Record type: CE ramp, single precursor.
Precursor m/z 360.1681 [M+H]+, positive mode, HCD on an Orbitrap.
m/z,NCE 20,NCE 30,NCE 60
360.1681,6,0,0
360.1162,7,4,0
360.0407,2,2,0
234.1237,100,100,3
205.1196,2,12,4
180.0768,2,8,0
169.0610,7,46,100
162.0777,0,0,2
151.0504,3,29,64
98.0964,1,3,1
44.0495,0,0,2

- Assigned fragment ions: 234.1237 C12H16N3O2+; 151.0504 C7H7N2O2+
- Which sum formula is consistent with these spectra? C17H21N5O4
- Annotation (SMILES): COc1cncc(OC2CCCN(C(=O)c3cc4n(n3)CCCO4)C2)n1
